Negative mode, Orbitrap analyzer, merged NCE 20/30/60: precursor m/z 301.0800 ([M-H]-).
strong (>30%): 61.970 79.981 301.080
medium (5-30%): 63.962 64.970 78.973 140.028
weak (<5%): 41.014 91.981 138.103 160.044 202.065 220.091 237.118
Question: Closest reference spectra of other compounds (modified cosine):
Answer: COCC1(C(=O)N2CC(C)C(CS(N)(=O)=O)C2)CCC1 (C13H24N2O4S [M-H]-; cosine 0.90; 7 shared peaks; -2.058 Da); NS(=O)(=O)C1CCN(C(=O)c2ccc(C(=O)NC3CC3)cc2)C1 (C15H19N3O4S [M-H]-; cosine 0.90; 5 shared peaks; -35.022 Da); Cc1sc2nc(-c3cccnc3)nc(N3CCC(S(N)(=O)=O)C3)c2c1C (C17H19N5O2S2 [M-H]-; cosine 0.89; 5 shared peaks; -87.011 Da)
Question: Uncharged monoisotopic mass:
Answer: 302.0871
Question: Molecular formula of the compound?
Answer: C11H18N4O2S2
Question: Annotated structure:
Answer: C1C(CS(N)(=O)=O)CCCN1c1nc(C2CC2)ns1
